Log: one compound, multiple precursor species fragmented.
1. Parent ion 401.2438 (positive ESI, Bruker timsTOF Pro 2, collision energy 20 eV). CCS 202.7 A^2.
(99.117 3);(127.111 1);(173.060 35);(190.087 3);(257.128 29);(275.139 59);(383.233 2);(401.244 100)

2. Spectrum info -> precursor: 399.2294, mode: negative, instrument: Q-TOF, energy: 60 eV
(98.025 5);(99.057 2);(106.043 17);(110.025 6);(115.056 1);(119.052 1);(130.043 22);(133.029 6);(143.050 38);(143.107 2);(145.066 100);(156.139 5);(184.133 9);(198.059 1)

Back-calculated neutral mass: 400.2365 from 401.2438 as [M+H]+; 400.2367 from 399.2294 as [M-H]-.
Q: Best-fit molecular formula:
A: C23H32N2O4
Q: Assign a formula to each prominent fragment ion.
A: from the [M-H]- precursor, 184.133 C10H18NO2-, 145.066 C10H9O-, 143.050 C10H7O-, 130.043 C9H6O-, 106.043 C7H6O-
Q: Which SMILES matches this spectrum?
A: C(C)c1oc2ccccc2c1C(=O)NC1CN(C(=O)C(C)C(CC)CC)CC1O
